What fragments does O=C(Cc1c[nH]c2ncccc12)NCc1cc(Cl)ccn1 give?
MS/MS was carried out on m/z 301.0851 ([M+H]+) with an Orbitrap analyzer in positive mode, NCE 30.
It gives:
>30%: 131.060 [C8H7N2+],143.037 [C6H8ClN2+],159.055 [C9H7N2O+]
<5%: 144.021,301.085 [C15H14ClN4O+]
